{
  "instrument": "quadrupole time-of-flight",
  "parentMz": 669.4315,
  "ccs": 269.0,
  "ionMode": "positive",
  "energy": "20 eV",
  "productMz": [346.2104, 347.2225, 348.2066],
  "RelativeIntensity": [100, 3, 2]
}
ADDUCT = [2M+Na]+
NEUTRAL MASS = 323.2209
FORMULA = C17H29N3O3
PRECURSOR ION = C34H58N6NaO6+
